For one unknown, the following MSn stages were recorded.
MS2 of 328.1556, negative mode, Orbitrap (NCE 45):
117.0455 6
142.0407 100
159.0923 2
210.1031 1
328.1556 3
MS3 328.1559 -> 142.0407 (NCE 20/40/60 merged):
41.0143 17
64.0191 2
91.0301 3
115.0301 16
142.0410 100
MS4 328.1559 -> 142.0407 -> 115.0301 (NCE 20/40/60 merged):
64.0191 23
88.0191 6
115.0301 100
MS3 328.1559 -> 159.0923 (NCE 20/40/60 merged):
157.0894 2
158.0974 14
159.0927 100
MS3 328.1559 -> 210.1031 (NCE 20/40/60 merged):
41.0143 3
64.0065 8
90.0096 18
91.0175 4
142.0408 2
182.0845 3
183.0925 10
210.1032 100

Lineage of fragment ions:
C20H18N5- -(C7H6N2)-> C13H12N3-
Adduct: [M-H]-
Formula: C20H19N5
Class: Benzenoids > Benzene and substituted derivatives > Benzonitriles
Smiles: c1(Nc2c(C)cc(C)cc2C)ccnc(Nc2ccc(C#N)cc2)n1
Name: Dapivirine
